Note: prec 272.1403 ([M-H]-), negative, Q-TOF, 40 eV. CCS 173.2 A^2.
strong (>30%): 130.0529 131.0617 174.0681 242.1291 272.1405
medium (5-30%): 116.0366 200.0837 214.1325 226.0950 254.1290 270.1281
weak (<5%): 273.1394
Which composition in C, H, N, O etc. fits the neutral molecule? C15H19N3O2
Best-matching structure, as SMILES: Cc1nc2c(C(=O)N3CCC(CO)CC3)cccc2[nH]1
Can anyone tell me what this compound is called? [1-(2-methyl-1H-1,3-benzodiazole-4-carbonyl)piperidin-4-yl]methanol
